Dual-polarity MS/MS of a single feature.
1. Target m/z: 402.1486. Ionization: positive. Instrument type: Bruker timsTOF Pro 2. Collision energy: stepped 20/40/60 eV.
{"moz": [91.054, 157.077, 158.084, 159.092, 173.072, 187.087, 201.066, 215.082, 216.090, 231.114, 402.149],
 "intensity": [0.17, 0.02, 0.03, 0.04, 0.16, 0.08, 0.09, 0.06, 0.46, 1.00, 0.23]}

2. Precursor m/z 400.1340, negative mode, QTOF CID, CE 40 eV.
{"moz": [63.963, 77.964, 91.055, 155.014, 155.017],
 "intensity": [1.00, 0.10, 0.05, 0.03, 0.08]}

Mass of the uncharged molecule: 401.1413 from 402.1486 as [M+H]+, 401.1413 from 400.1340 as [M-H]-.
{"formula": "C20H23N3O4S", "fragments": "from the [M-H]- precursor, 155.017 C7H7O2S-; 91.055 C7H7-; 77.964 NO2S-; 63.963 O2S-", "name": "N-[(3,5-dimethoxyphenyl)(1-methyl-1H-imidazol-2-yl)methyl]-1-phenylmethanesulfonamide", "smiles": "c1(C(NS(=O)(=O)Cc2ccccc2)c2nccn2C)cc(OC)cc(OC)c1"}
